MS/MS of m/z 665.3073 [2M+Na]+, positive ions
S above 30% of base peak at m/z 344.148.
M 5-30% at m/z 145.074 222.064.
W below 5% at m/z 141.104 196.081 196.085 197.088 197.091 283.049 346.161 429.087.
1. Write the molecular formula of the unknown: C18H19N5O
2. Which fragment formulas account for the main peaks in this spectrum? 344.148 C18H19N5NaO+, 222.064 C11H9N3NaO+, 145.074 C7H10N2Na+
3. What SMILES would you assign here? Cc1cccnc1CNC(=O)NCc1ccccc1-n1cccn1
4. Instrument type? Bruker timsTOF Pro 2
5. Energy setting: stepped 20/40/60 eV
6. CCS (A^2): 251.8
